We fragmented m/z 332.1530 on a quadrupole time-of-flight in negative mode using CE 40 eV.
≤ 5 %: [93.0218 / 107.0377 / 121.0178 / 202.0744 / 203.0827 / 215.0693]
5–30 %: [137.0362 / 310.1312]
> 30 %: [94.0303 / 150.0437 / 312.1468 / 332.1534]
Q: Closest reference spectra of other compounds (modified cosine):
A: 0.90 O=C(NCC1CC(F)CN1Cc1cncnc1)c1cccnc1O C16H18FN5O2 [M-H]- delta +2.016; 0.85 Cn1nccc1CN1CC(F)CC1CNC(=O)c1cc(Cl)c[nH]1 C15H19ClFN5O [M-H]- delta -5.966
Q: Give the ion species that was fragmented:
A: [M-H]-
Q: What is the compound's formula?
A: C16H20FN5O2
Q: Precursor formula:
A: C16H19FN5O2-
Q: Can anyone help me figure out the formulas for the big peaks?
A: 312.1468 C16H18N5O2-, 137.0362 C6H5N2O2-, 94.0303 C5H4NO-
Q: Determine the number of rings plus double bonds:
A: 9
Q: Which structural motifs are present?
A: amide, tertiary amine, pyridine, pyrrolidine, imidazole
Q: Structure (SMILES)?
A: Cn1ccnc1CN1CC(F)CC1CNC(=O)c1cccnc1O
